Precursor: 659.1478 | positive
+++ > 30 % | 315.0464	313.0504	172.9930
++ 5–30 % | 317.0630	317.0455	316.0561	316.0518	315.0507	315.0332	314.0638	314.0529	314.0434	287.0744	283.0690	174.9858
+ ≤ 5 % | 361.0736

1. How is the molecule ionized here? [2M+H]+
2. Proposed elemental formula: C14H17Cl2N3O2
3. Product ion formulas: 313.0504 C14H15Cl2N2O2+, 172.9930 C8H7Cl2+
4. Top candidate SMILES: O=C(N)N1CCC(NC(=O)C(C)c2ccc(Cl)c(Cl)c2)C1
5. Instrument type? Bruker timsTOF Pro 2
6. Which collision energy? 60 eV
7. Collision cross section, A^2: 233.6
